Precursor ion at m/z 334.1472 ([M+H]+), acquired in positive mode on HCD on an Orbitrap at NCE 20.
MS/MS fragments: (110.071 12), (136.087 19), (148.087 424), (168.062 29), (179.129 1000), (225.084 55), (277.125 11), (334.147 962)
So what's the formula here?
C16H17F2N5O
Substructures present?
urea, benzene ring, aryl fluoride
Q: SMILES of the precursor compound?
Cc1ccc(N2CC(N(C)C(=O)Nc3c(F)cccc3F)C2)nn1
